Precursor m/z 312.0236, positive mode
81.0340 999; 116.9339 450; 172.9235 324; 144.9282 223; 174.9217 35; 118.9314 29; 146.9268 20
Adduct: [M+H]+
Neutral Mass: 311.0157
Formula: C13H14BrNO3
Precursor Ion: C13H15BrNO3+
Fragments: 172.9235 C5H2BrO2+; 116.9339 C3H2Br+; 81.0340 C5H5O+
Rdbe: 7
Smiles: c1ccc(CN(C(=O)c2coc(Br)c2)C(C)C)o1
Instrument: Bruker timsTOF Pro 2
Collision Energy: 60 eV
